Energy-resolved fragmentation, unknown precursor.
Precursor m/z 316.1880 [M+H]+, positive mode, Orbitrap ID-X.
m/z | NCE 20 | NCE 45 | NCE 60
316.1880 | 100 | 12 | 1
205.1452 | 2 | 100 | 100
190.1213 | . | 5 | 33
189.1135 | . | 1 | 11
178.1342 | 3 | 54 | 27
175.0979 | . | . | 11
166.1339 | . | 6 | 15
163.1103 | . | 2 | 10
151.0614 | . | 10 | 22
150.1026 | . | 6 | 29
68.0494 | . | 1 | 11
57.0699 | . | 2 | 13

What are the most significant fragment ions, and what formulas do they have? 178.1342 C10H16N3+, 166.1339 C9H16N3+, 151.0614 C6H7N4O+, 150.1026 C8H12N3+, 57.0699 C4H9+
Empirical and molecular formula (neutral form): C15H21N7O
Propose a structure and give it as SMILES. CN(Cc1nnc2n1CCNC2=O)c1ccnc(C(C)(C)C)n1
